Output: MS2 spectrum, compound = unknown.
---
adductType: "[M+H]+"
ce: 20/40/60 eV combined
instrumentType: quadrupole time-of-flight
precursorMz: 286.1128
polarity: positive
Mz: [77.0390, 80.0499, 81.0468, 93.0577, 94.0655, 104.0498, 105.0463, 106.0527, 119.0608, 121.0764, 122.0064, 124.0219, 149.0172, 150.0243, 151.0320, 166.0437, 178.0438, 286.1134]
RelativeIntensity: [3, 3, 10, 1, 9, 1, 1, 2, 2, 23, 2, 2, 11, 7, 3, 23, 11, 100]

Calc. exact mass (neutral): 285.1048. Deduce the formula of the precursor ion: C14H16N5S+. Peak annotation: 178.0438 C8H8N3S+; 166.0437 C7H8N3S+; 149.0172 C7H5N2S+; 121.0764 C7H9N2+; 94.0655 C6H8N+. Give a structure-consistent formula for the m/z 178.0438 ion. C8H8N3S+. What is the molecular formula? C14H15N5S. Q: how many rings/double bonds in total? 10. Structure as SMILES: Cc1csc2ncnc(N3CCCC3c3ccn[nH]3)c12. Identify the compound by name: 5-(1-{5-methylthieno[2,3-d]pyrimidin-4-yl}pyrrolidin-2-yl)-1H-pyrazole.
